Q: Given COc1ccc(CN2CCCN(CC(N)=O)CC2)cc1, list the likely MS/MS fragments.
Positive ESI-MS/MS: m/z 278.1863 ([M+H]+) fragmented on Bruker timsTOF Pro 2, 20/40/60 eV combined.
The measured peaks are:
STRONG	121.0652
MEDIUM	77.0389,78.0465,91.0545,278.1869
